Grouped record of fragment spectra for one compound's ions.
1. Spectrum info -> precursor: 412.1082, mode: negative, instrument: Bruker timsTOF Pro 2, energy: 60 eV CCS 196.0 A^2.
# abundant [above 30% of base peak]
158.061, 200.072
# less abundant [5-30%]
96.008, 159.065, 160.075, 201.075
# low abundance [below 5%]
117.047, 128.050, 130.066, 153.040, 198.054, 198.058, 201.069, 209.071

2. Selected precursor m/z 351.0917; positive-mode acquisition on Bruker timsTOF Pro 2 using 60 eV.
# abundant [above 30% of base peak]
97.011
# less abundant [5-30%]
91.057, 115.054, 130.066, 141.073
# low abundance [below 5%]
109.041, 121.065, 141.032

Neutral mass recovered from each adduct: 367.1100 from 412.1082 as [M+HCOO]-; 367.1110 from 351.0917 as [M+H-NH3]+.
{"formula": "C18H17N5O2S", "fragments": "from the [M+H-NH3]+ precursor, 130.066 C9H8N+; 115.054 C9H7+; 97.011 C5H5S+", "smiles": "NC(=O)C1Cc2ccccc2CN1C(=O)c1cn(Cc2cccs2)nn1"}
